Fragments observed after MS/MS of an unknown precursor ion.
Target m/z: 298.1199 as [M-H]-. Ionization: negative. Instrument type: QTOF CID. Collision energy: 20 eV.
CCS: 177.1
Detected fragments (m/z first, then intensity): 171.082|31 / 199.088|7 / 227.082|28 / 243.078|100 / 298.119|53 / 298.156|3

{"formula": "C16H17N3O3", "smiles": "CCc1nonc1NC(=O)c1oc2cc(C)c(C)cc2c1C"}
